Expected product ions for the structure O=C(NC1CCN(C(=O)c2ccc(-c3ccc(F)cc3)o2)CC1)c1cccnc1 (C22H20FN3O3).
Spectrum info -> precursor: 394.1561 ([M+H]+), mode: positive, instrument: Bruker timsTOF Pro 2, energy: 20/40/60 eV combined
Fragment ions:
(78.0342, 6) <C5H4N+>
(84.0817, 3) <C5H10N+>
(106.0293, 12)
(123.0558, 3) <C6H7N2O+>
(133.0453, 89) <C9H6F+>
(189.0354, 100) <C11H6FO2+>
(232.1091, 26)
(272.1087, 5) <C16H15FNO2+>
(394.1576, 66) <C22H21FN3O3+>
